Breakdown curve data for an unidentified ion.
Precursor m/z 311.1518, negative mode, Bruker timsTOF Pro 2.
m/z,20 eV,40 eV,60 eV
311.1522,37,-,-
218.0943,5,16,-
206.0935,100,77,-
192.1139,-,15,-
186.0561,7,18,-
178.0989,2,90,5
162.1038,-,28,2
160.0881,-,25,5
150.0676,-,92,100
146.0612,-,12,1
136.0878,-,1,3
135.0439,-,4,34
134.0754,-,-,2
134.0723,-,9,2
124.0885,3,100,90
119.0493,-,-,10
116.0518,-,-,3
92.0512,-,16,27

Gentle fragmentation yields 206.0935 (C10H12N3O2-) as the main ion, while stronger fragmentation makes 150.0676 (C7H8N3O-) the main ion.
1. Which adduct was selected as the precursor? [M-H]-
2. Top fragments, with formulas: 218.0943 C11H12N3O2-; 206.0935 C10H12N3O2-; 192.1139 C10H14N3O-; 186.0561 C11H8NO2-; 178.0989 C9H12N3O-; 162.1038 C9H12N3-; 160.0881 C9H10N3-; 150.0676 C7H8N3O-
3. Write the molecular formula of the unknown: C17H20N4O2
4. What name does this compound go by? N-(5-ethyl-4-methyl-1H-pyrazol-3-yl)-5-oxo-1-phenylpyrrolidine-3-carboxamide
5. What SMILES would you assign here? CCc1[nH]nc(NC(=O)C2CC(=O)N(c3ccccc3)C2)c1C
